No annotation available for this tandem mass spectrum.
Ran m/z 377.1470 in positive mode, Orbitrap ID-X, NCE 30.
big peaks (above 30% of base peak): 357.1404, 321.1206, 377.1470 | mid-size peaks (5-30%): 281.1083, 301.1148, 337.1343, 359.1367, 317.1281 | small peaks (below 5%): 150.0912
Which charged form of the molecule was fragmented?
[M+H]+
Monoisotopic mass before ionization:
376.1399
Any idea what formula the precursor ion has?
C20H20F3N2O2+
Key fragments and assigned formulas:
359.1367 C20H18F3N2O+, 357.1404 C20H19F2N2O2+, 337.1343 C20H18FN2O2+, 321.1206 C17H16F3N2O+, 317.1281 C20H17N2O2+, 301.1148 C17H15F2N2O+, 281.1083 C17H14FN2O+
What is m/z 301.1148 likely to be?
C17H15F2N2O+
What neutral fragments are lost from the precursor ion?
H2O (water) to 359.1367; FH (hydrogen fluoride) to 357.1404
Give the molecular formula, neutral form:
C20H19F3N2O2
Double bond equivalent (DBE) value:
11
Functional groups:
amide, benzene ring, trifluoromethyl
Candidate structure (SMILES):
CCC(=O)N1CCCc2ccc(NC(=O)c3ccccc3C(F)(F)F)cc21
Which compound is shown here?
N-(1-propanoyl-1,2,3,4-tetrahydroquinolin-7-yl)-2-(trifluoromethyl)benzamide
